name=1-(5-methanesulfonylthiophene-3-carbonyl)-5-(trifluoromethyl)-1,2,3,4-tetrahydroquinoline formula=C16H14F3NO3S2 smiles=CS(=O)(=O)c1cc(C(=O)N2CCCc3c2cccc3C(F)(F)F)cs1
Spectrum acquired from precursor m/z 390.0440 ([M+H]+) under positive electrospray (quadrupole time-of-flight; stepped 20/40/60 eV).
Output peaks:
#m/z (Th)|Abundance
68.9789|21
81.9867|49
109.9823|114
180.0623|21
188.9680|999
190.9643|109
200.0323|73
200.0689|36
228.0633|22
370.0381|59
390.0451|680
CCS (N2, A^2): 181.1
